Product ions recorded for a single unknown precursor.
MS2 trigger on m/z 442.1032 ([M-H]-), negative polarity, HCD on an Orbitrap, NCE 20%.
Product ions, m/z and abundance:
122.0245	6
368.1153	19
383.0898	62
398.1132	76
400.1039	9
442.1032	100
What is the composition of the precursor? C24H16N3O6-
Name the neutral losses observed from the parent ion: CO2 (carbon dioxide) to 398.1132
Formula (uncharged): C24H17N3O6
How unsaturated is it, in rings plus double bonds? 18
Inferred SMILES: COc1ccc2nc(C=Cc3cccc([N+](=O)[O-])c3)n(-c3ccc(C(=O)O)cc3)c(=O)c2c1
State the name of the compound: QNZ46
